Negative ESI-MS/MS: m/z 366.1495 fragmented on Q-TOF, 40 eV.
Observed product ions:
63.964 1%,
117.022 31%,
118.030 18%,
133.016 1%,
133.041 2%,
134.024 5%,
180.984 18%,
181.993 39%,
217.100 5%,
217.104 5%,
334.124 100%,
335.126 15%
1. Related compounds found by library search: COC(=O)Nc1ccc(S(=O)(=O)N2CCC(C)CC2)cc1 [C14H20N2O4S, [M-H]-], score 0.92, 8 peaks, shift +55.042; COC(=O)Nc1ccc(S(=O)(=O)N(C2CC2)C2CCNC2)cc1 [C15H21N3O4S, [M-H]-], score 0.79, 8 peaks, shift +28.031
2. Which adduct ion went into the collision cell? [M-H]-
3. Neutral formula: C17H25N3O4S
4. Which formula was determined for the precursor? C17H24N3O4S-
5. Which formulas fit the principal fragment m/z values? 334.124 C16H20N3O3S-; 181.993 C7H4NO3S-; 117.022 C7H3NO-
6. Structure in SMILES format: COC(=O)Nc1ccc(S(=O)(=O)N2CCC3(CCNCC3)CC2)cc1
